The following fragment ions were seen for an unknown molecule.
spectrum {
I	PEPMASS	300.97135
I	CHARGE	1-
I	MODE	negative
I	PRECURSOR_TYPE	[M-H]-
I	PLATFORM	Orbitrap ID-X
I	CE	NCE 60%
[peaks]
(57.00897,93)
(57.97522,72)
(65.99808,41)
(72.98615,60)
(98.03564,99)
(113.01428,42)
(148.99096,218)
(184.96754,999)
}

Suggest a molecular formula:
C10H8Cl2N4OS
Structure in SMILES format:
N#CCC(=O)NNC(=S)Nc1ccc(Cl)c(Cl)c1
Give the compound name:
iKIX1
